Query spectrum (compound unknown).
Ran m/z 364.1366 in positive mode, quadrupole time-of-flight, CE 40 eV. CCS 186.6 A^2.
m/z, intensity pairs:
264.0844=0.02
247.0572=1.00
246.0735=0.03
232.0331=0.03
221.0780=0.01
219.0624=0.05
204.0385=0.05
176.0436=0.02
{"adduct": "[M+H]+", "formula": "C19H19F2NO4", "smiles": "COc1ccc(-c2ccc(C(=O)NC3(CO)CCOC3)c(F)c2)c(F)c1"}
